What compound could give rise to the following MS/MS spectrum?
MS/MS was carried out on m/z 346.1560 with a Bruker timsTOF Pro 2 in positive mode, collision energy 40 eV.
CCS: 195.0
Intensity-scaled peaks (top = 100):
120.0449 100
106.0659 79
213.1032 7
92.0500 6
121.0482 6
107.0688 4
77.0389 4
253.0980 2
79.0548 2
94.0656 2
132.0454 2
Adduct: [M+H]+
Neutral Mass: 345.1477
Precursor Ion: C21H20N3O2+
Fragments: 213.1032 C13H13N2O+; 120.0449 C7H6NO+; 106.0659 C7H8N+
Diagnostic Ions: 77.0389 = phenyl
Formula: C21H19N3O2
Smiles: O=C(CNc1ccccc1)Nc1ccc(C(=O)Nc2ccccc2)cc1
